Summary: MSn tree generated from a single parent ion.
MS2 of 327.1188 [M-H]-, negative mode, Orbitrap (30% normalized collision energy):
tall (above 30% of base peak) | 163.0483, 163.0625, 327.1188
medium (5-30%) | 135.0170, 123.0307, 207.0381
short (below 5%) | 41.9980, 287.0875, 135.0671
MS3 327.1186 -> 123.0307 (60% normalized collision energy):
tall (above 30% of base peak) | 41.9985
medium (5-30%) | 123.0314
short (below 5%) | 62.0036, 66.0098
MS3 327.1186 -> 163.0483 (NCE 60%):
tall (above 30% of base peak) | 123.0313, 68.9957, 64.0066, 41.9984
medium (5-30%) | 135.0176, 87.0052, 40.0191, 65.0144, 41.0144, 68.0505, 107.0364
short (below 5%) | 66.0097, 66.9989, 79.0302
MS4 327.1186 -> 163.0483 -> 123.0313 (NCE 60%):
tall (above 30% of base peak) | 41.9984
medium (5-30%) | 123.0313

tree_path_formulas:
C13H14F3N6O- -(C9H11F3N2)-> C4H3N4O-
C13H14F3N6O- -(C7H8N4O)-> C6H6F3N2-
Formula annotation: C13H15F3N6O. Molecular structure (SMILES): CCn1cc(C(=O)Nc2nnc(C)n2C2CC2)c(C(F)(F)F)n1.
